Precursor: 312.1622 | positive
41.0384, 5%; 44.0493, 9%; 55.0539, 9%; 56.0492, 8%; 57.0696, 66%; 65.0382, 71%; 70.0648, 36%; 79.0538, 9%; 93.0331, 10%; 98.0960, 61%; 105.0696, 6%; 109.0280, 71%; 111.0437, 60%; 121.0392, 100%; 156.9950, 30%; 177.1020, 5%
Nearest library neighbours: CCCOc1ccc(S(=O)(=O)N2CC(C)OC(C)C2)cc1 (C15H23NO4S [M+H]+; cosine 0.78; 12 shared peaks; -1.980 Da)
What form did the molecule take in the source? [M+H]+
Formula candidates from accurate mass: C14H27F2NS2 (-1.2 ppm), C10H26N5O2PS (+1.4 ppm), C16H25NO3S (-1.9 ppm), C14H19F2N5O (-2.7 ppm); 11 CHNOPSFCl formulas within 5 ppm
Which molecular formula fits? C16H25NO3S
Resolved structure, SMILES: CCCCOc1ccc(S(=O)(=O)N2CCCCCC2)cc1
Which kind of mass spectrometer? Orbitrap ID-X
Energy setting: NCE 60%
